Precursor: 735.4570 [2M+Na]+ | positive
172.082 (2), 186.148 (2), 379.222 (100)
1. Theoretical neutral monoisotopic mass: 356.2325
2. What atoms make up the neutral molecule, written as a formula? C19H28N6O
3. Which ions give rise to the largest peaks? 379.222 C19H28N6NaO+
4. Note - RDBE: 9
5. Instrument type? Bruker timsTOF Pro 2
6. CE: stepped 20/40/60 eV
7. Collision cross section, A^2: 270.1
